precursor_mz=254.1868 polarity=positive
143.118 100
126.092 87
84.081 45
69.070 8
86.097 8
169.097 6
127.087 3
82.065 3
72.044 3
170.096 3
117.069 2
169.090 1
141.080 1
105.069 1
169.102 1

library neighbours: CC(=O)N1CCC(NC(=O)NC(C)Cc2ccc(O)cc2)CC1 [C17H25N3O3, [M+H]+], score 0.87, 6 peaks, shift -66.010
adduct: [M+H]+
candidate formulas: C13H23N3O2 (+2.0 ppm), C10H24FN3O3 (-2.6 ppm), C8H24ClN7 (+5.3 ppm)
formula: C13H23N3O2
fragments: 143.118 C7H15N2O+; 126.092 C7H12NO+; 84.081 C5H10N+
diagnostic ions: 84.081 = tetrahydropyridinium (piperidine type)
groups: amide, urea, piperidine
smiles: O=C(C)N1CCC(NC(=O)NC2CCCC2)CC1
instrument: Bruker timsTOF Pro 2
collision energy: 20/40/60 eV combined
ccs: 162.4
